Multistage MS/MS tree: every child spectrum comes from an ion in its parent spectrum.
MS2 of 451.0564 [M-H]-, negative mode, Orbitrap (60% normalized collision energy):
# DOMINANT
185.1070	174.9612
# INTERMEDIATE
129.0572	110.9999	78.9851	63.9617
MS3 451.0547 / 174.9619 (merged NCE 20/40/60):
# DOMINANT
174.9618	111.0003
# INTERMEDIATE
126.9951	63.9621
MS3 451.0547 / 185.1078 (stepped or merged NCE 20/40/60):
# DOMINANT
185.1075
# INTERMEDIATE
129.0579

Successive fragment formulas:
C20H20ClN2O4S2-, minus C14H16N2O2S gives C6H4ClO2S-
C20H20ClN2O4S2-, minus C8H7ClO4S2 gives C12H13N2-
Question: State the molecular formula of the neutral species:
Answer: C20H21ClN2O4S2
Question: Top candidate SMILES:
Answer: O=S1(=O)CC(NCCc2c[nH]c3ccccc23)C(S(=O)(=O)c2ccc(Cl)cc2)C1
